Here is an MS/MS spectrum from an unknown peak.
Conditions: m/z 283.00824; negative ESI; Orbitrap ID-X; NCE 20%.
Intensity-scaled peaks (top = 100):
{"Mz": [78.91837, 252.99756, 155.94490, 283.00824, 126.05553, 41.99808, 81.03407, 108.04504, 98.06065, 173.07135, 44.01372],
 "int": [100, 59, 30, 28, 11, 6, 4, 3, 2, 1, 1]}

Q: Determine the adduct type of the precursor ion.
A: [M-H]-
Q: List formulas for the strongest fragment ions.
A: 252.99756 C10H10BrN2O-; 155.94490 C5H3BrN-; 126.05553 C6H8NO2-; 81.03407 C5H5O-; 78.91837 Br-; 41.99808 CNO-
Q: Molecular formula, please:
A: C11H13BrN2O2
Q: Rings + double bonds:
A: 6
Q: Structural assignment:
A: O=C(NC1(CCO)CC1)c1ccncc1Br
